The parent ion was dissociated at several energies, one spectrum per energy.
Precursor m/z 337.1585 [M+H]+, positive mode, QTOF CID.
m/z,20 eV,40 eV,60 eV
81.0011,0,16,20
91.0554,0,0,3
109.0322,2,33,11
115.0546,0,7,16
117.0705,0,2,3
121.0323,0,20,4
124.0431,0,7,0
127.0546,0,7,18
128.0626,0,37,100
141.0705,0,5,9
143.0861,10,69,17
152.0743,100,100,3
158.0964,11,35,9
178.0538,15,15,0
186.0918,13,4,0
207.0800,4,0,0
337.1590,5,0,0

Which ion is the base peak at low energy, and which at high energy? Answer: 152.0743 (C5H14NO2S+) and 128.0626 (C10H8+), respectively.
What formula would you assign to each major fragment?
186.0918 C12H12NO+, 178.0538 C6H12NO3S+, 158.0964 C11H12N+, 152.0743 C5H14NO2S+, 143.0861 C11H11+, 128.0626 C10H8+, 127.0546 C10H7+, 121.0323 C4H9O2S+
Proposed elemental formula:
C17H24N2O3S
Candidate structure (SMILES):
c1ccc2c(c1)C1C(CNC(=O)N(C)CCS(=O)(=O)CC)C1C2
